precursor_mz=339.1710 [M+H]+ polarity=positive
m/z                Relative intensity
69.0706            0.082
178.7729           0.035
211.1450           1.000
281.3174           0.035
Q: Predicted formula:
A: C20H22N2O3
Q: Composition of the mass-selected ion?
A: C20H23N2O3+
Q: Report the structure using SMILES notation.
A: C1CC1C(NC(=O)COc1cccc(C(N)=O)c1)c1ccc(C)cc1
Q: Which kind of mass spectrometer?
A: Bruker timsTOF Pro 2
Q: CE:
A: 20 eV
Q: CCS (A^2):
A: 195.3
